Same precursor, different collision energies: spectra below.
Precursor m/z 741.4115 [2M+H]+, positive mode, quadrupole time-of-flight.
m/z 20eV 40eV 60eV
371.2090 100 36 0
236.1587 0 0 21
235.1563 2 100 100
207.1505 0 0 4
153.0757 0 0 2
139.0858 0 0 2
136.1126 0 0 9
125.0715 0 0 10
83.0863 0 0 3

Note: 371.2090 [C20H27N4O3+] is the top peak at low CE, replaced by 235.1563 [C12H19N4O+] once the energy is high.
Key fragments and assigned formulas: 371.2090 C20H27N4O3+; 235.1563 C12H19N4O+
Elemental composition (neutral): C20H26N4O3
Which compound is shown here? 4-[1-(cyclopentylmethyl)-5-methyl-1H-1,2,3-triazole-4-carbonyl]-8-methoxy-2,3,4,5-tetrahydro-1,4-benzoxazepine
2D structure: COc1ccc2c(c1)OCCN(C(=O)c1nnn(CC3CCCC3)c1C)C2
